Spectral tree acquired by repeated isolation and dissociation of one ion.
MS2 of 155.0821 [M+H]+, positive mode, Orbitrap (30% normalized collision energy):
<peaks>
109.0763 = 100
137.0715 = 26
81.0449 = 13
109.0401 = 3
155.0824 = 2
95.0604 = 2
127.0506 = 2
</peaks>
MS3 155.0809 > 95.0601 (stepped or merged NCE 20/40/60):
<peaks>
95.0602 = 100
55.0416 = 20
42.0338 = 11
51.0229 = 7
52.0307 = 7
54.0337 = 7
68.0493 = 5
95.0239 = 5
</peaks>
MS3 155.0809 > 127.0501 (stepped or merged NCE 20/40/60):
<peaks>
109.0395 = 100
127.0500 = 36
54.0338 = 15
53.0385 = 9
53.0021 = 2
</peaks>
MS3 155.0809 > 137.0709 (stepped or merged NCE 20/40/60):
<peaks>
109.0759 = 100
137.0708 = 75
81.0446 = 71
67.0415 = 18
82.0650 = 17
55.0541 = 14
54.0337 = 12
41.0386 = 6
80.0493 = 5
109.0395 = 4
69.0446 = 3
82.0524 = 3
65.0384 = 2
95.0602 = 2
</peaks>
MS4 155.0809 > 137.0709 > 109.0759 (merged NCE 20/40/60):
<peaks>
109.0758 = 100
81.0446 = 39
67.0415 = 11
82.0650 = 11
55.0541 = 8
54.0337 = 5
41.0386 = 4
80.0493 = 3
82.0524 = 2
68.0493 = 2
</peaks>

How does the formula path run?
C7H11N2O2+ -(C2H4O2)-> C5H7N2+
C7H11N2O2+ -(C2H4)-> C5H7N2O2+
C7H11N2O2+ -(H2O)-> C7H9N2O+ -(CO)-> C6H9N2+
What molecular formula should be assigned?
C7H10N2O2
Predicted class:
Organoheterocyclic compounds / Azoles
Which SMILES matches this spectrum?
CC(Cc1cnc[nH]1)C(=O)O
